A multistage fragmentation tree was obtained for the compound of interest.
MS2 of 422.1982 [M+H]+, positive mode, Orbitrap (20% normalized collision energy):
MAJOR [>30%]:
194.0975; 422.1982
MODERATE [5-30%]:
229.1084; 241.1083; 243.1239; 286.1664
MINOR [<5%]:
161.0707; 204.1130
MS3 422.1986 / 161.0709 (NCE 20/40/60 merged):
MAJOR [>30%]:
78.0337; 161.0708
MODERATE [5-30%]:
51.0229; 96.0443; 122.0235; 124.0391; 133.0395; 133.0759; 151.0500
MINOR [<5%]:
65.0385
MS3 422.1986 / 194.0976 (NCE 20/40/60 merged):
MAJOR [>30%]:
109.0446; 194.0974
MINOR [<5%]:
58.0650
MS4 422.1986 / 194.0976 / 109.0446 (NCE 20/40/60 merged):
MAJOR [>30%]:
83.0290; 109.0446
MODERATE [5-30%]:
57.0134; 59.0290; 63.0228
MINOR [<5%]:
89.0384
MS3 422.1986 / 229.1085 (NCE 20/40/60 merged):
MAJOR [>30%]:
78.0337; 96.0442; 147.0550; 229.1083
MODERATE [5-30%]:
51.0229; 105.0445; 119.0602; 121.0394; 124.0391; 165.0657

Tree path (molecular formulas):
C23H25FN5O2+, minus C12H12N4O gives C11H13FNO+, minus C4H7NO gives C7H6F+
C23H25FN5O2+, minus C11H12FNO gives C12H13N4O+
Q: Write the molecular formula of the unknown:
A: C23H24FN5O2
Q: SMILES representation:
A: O=C(Cc1ccc(F)cc1)N1CCCN(c2ncccc2-c2nc(C3CC3)no2)CC1
Q: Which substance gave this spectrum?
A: 1-{4-[3-(3-CYCLOPROPYL-1,2,4-OXADIAZOL-5-YL)PYRIDIN-2-YL]-1,4-DIAZEPAN-1-YL}-2-(4-FLUOROPHENYL)ETHAN-1-ONE
